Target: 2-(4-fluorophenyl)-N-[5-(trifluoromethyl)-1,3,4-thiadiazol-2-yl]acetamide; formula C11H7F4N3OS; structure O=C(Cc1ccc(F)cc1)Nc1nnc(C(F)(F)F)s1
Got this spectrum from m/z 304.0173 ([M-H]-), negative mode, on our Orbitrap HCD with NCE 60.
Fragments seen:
strong (>30%): 57.9755
medium (5-30%): 167.9851 [C3HF3N3S-] 177.0472 109.0020 135.0254 [C8H4FO-] 72.9865 112.9680
weak (<5%): 41.0143
